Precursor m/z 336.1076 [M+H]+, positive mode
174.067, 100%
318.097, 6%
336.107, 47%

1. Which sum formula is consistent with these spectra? C15H12F3N5O
2. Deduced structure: n1(C)nc(C)c2cc(C(=O)Nc3cc(C(F)(F)F)ccn3)cnc21
3. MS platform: Bruker timsTOF Pro 2
4. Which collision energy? 20 eV
5. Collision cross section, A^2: 177.6
